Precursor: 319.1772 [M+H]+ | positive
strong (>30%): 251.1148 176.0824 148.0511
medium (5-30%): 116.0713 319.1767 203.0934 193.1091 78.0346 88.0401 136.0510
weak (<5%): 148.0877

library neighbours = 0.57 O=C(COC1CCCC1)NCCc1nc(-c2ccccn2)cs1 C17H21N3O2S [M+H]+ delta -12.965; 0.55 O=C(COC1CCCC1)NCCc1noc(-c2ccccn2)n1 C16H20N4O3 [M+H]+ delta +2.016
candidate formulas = C16H22N4O3 (+2.3 ppm), C16H22F4N2 (-6.2 ppm), C11H20F2N8O (-9.1 ppm), C14H21F3N4O (+10.0 ppm); 24 CHNOPSFCl formulas within 10 ppm
formula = C16H22N4O3
fragments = 251.1148 C11H15N4O3+; 203.0934 C10H11N4O+; 193.1091 C9H13N4O+; 176.0824 C9H10N3O+; 148.0511 C7H6N3O+; 116.0713 C5H10NO2+; 88.0401 C3H6NO2+; 78.0346 C5H4N+
smiles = O=C(COC1CCCC1)NCCCn1nc2ccccn2c1=O
instrument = Bruker timsTOF Pro 2
collision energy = 20/40/60 eV combined
ccs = 180.5
